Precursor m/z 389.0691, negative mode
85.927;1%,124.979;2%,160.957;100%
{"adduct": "[M+HCOO]-", "formula": "C15H18Cl2N2O3", "groups": "amide; lactam; benzene ring; aryl chloride", "smiles": "O=C(CCOc1cc(Cl)ccc1Cl)NCC1CCCC(=O)N1", "instrument": "Bruker timsTOF Pro 2", "collision_energy": "40 eV", "ccs": "261.6"}
